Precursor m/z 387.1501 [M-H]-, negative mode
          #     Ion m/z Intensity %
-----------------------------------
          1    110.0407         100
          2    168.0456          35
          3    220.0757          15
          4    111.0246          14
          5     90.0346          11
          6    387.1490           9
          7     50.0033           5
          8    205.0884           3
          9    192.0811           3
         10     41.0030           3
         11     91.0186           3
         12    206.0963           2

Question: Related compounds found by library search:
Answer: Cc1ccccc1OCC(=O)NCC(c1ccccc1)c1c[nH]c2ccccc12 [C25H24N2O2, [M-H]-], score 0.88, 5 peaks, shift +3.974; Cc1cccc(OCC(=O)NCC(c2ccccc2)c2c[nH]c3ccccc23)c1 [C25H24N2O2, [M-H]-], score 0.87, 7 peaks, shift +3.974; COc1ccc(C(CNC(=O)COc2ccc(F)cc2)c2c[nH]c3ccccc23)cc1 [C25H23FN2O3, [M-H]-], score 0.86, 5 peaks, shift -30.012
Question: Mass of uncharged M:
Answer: 388.1587
Question: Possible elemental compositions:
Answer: C19H22ClFN6 (-1.2 ppm), C13H30Cl2N6OS (-1.3 ppm), C10H25ClN8O6 (-3.0 ppm), C24H21FN2O2 (-3.4 ppm), C16H23ClF2N6O (-4.2 ppm); 57 CHNOPSFCl formulas within 5 ppm
Question: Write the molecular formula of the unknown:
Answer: C24H21FN2O2
Question: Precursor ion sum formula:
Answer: C24H20FN2O2-
Question: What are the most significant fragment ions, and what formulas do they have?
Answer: 205.0884 C15H11N-, 111.0246 C6H4FO-, 50.0033 C3N-
Question: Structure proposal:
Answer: O=C(COc1ccc(F)cc1)NCC(c1ccccc1)c1c[nH]c2ccccc12
Question: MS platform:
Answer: Orbitrap ID-X, MSn scans merged into one pseudo-MS2
Question: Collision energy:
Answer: NCE 20/30/40/60 merged
